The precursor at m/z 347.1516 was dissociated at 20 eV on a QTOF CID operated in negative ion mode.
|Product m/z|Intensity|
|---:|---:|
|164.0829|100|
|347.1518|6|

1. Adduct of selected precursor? [M-H]-
2. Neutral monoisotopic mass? 348.1586
3. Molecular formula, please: C20H20N4O2
4. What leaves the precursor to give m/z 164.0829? C12H9NO
5. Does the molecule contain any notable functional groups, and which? amide, urea, benzene ring, pyridine
6. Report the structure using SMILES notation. CN(C)C(=O)c1cc(NC(=O)NCc2ccc3ccccc3c2)ccn1
